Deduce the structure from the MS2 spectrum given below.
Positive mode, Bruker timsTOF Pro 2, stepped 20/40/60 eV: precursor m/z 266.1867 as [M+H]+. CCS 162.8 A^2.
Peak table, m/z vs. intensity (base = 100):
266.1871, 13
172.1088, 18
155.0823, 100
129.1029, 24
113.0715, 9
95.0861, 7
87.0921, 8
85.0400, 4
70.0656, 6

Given [M+H]+, one obtains M = 266.1867 - 1.0073 = 265.1794 Da.
With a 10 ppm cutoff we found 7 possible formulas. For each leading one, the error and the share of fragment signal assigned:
C14H23N3O2 +1.5 ppm, 100%
C11H24FN3O3 -2.8 ppm, 21%
C7H20FN9O +7.3 ppm, 33%
Note: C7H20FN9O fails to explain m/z 155.0823, but C14H23N3O2 accounts for it as C7H11N2O2+.
The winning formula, C14H23N3O2, shows a +1.5 ppm deviation and RDBE 5.
Candidate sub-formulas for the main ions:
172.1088 C7H14N3O2+, loss of C7H10
155.0823 C7H11N2O2+, loss of C7H13N
129.1029 C6H13N2O+, loss of C8H11NO
113.0715 C5H9N2O+, loss of C9H15NO
95.0861 C7H11+, loss of C7H13N3O2
87.0921 C4H11N2+, loss of C10H13NO2
85.0400 C3H5N2O+, loss of C11H19NO
70.0656 C4H8N+, loss of C10H16N2O2; pyrrolinium (proline/pyrrolidine immonium)
Assign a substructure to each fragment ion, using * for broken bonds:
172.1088 *NC(=O)N1CCC(NC(C)=O)C1
155.0823 *C(=O)N1CCC(NC(C)=O)C1
129.1029 *N1CCC(NC(C)=O)C1
95.0861 *CC1=CCCCC1
Record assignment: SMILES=CC(=O)NC1CCN(C(=O)NCC2=CCCCC2)C1; formula=C14H23N3O2
